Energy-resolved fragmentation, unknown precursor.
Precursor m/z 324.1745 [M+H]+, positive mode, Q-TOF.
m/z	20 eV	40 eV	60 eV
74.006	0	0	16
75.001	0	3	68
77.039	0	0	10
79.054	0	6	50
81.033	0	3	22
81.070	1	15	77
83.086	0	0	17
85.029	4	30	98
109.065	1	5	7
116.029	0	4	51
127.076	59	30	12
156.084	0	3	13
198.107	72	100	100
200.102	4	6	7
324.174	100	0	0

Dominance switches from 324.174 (C16H26N3O2S+) to 198.107 (C9H16N3S+) across the collision energy range.
Question: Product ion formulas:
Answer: 198.107 C9H16N3S+; 127.076 C7H11O2+; 116.029 C3H6N3S+; 85.029 C4H5O2+; 83.086 C6H11+; 81.070 C6H9+; 81.033 C5H5O+; 79.054 C6H7+
Question: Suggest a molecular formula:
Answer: C16H25N3O2S
Question: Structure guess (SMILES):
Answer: O=C(CCC1CCCO1)Nc1nnc(CC2CCCCC2)s1
